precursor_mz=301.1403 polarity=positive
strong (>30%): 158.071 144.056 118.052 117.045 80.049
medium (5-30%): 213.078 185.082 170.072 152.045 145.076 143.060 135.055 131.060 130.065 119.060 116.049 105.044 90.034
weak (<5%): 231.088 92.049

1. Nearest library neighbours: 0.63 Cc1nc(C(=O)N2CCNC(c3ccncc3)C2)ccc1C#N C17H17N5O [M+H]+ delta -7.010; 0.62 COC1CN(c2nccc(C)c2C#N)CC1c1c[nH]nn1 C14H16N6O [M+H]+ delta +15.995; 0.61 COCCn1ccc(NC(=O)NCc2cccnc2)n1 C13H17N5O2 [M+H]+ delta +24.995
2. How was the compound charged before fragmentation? [M+H]+
3. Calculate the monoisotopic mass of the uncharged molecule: 300.1335
4. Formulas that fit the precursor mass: C14H16N6O2 (-1.5 ppm), C12H25ClO6 (-3.1 ppm), C9H19F3N6S (-4.6 ppm); 17 CHNOPSFCl formulas within 5 ppm
5. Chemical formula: C14H16N6O2
6. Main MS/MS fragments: 143.060 C9H7N2+, 130.065 C9H8N+, 80.049 C5H6N+
7. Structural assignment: CC1=C(C(=O)OC(C)C)C(c2cccnc2)n2nnnc2N1
8. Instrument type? Orbitrap ID-X
9. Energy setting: NCE 60%
